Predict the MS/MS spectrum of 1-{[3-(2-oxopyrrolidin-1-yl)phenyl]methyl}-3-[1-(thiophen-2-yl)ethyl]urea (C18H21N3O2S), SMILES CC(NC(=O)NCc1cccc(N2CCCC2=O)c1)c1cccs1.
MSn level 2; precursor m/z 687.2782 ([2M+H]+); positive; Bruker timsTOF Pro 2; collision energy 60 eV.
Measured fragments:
111.027 0.23 C6H7S+
174.092 1.00 C11H12NO+
191.118 0.09 C11H15N2O+
217.097 0.32 C12H13N2O2+
CCS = 247.3
